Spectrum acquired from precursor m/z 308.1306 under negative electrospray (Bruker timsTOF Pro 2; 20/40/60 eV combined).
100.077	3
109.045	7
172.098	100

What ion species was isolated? [M-H]-. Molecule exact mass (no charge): 309.1376. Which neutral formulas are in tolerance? C16H20FNO4 (+0.8 ppm), C13H25Cl2N3O (+1.3 ppm), C9H20FN7O2S (-1.4 ppm), C12H25ClN3O2P (+1.9 ppm), C14H20ClN5O (+7.2 ppm); 30 CHNOPSFCl formulas within 10 ppm. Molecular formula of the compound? C16H20FNO4. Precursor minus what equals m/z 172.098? C8H5FO. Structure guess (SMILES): OC(=O)CCN(C(=O)Cc1ccccc1F)C1CCOCC1.
